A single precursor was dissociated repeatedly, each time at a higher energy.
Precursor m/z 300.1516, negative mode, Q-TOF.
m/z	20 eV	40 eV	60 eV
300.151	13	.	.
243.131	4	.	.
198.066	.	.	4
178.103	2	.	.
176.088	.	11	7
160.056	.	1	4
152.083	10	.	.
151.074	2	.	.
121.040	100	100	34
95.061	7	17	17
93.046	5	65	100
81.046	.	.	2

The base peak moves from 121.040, C6H5N2O-, at the lowest energy to 93.046, C5H5N2-, at the highest.
- Which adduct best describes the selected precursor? [M-H]-
- Product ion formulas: 176.088 C11H11FN-; 152.083 C7H10N3O-; 121.040 C6H5N2O-; 95.061 C5H7N2-; 93.046 C5H5N2-
- Suggest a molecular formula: C17H20FN3O
- Output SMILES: Cc1cc(CC(=O)N(C)C(c2ccc(F)cc2)C2CC2)n[nH]1
